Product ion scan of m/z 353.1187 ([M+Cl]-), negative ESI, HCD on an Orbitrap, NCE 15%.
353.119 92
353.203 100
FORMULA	C16H19FN4O2
